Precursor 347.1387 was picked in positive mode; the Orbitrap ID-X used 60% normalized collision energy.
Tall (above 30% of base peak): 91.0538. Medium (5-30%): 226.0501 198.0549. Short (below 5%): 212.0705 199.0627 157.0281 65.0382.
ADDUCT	[M+H]+
CANDIDATE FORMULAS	C13H19F5N2O3 (-0.5 ppm), C21H18N2O3 (-0.9 ppm), C14H23FN4OS2 (+4.9 ppm); 40 CHNOPSFCl formulas within 5 ppm
FORMULA	C21H18N2O3
PRECURSOR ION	C21H19N2O3+
FRAGMENTS	226.0501 C13H8NO3+; 199.0627 C12H9NO2+; 198.0549 C12H8NO2+; 91.0538 C7H7+
SMILES	CN(Cc1ccccc1)C(=O)c1cc2c(=O)oc3ccccc3c2n1C
NAME	N-BENZYL-N,1-DIMETHYL-4-OXO-1H,4H-CHROMENO[4,3-B]PYRROLE-2-CARBOXAMIDE
